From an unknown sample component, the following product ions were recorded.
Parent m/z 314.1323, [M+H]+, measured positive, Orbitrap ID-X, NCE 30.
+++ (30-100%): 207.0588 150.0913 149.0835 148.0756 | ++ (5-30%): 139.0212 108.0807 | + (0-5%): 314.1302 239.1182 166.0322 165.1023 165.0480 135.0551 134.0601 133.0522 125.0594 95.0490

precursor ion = C17H20N3OS+
formula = C17H19N3OS
smiles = COc1ccc(C(C)=NNC(=S)Nc2cccc(C)c2)cc1
